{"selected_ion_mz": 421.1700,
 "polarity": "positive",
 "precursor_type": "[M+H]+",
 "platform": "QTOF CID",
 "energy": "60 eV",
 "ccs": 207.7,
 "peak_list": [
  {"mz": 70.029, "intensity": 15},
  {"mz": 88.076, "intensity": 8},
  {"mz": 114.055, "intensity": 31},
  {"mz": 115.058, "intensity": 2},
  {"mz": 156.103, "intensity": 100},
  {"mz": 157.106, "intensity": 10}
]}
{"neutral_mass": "420.1620", "precursor_ion": "C23H25N4O2S+", "formula": "C23H24N4O2S", "rdbe": "14", "smiles": "O=C(CCCSc1nnc(-c2ccccc2)c(-c2ccccc2)n1)N1CCOCC1"}
